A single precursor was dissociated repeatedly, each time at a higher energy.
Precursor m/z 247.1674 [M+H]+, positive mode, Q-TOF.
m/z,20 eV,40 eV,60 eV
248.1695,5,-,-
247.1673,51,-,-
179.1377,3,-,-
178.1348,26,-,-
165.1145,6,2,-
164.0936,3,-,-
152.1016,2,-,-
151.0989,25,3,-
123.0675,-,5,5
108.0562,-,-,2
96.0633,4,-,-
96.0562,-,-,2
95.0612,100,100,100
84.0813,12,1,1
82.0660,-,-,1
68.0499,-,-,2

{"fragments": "178.1348 C10H16N3+, 151.0989 C7H11N4+, 95.0612 C5H7N2+, 84.0813 C5H10N+", "formula": "C12H18N6", "smiles": "Cn1nccc1CN1CCCCC1c1nc[nH]n1"}
